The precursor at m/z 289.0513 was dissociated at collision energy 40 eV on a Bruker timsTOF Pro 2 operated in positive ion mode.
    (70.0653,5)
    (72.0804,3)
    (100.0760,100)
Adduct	[M+H]+
Formula	C12H14Cl2N2O2
Fragments	100.0760 C5H10NO+, 72.0804 C4H10N+, 70.0653 C4H8N+
Smiles	O=C(CN1CCOCC1)Nc1cc(Cl)ccc1Cl
